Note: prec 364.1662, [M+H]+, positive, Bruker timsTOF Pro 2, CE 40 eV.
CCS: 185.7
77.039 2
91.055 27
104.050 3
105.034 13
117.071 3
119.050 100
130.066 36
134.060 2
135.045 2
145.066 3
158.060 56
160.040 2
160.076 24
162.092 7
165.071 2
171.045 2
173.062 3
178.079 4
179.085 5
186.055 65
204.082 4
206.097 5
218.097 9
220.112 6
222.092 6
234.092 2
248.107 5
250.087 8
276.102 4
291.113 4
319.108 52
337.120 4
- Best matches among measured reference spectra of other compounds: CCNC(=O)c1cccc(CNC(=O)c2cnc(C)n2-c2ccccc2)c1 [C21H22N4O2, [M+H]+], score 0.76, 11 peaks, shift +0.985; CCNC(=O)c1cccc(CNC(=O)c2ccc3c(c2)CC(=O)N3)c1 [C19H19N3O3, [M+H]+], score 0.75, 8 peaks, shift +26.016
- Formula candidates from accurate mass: C21H21N3O3 (+1.7 ppm), C17H25F3NO2P (+3.9 ppm), C16H22ClN7O (+4.1 ppm), C26H21NO (-9.3 ppm); 69 CHNOPSFCl formulas within 10 ppm
- Formula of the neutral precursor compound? C21H21N3O3
- Top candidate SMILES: c1c(CNC(=O)c2oc(-c3ccccc3)nc2C)cccc1C(=O)NCC
